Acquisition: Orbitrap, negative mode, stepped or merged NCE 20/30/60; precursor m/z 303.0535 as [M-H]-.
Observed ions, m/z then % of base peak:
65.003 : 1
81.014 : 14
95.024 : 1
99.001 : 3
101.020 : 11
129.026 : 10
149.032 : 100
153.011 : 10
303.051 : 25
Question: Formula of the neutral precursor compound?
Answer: C11H11F3N4OS
Question: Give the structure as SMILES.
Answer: Cc1cc(C(F)(F)F)nn1CCC(=O)Nc1nccs1
